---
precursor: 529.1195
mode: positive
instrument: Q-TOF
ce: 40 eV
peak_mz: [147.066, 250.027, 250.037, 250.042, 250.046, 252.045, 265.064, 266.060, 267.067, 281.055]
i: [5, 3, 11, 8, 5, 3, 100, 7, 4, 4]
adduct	[2M+H]+
formula	C12H12N2O3S
fragments	265.064 C12H13N2O3S+
smiles	c1(NC(=O)c2cc(C)no2)cccc(S(C)=O)c1
